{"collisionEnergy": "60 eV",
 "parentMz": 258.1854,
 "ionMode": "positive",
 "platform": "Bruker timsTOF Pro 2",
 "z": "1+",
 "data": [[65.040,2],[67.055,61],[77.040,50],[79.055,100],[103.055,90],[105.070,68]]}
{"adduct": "[M+H-NH3]+", "formula": "C17H26N2O", "fragments": "105.070 C8H9+; 103.055 C8H7+; 79.055 C6H7+", "diagnostic_ions": "77.040 = phenyl", "rdbe": "6", "smiles": "CCc1ccccc1C(=O)NCC1CCC(CN)CC1"}
